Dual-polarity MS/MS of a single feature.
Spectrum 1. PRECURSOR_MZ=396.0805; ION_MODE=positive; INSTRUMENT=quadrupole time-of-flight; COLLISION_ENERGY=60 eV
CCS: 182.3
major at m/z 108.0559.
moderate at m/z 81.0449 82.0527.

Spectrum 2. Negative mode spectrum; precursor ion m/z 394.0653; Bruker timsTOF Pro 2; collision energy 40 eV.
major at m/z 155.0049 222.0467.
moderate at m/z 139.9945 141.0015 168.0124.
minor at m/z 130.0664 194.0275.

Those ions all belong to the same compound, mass 395.0732 from 396.0805 as [M+H]+, 395.0726 from 394.0653 as [M-H]-.
formula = C15H17N5O4S2
fragments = from the [M-H]- precursor, 194.0275 C9H8NO2S-, 168.0124 C7H6NO2S-, 141.0015 C6H5O2S-
smiles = CC(C#N)CNS(=O)(=O)c1ccc(S(=O)(=O)N2CCn3nccc32)cc1
